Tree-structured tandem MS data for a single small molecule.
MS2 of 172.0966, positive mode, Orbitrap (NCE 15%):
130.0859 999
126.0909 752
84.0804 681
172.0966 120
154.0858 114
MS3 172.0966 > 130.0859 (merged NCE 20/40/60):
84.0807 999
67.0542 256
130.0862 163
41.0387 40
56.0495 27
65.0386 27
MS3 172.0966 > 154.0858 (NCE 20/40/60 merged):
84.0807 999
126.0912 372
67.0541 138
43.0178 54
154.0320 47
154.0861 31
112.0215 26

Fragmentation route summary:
C8H14NO3+ -(C2H2O)-> C6H12NO2+
C8H14NO3+ -(H2O)-> C8H12NO2+
{"adduct": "[M+H]+", "formula": "C8H13NO3", "smiles": "CC(=O)NC1(C(=O)O)CCCC1", "name": "1-acetamidocyclopentane-1-carboxylic acid"}
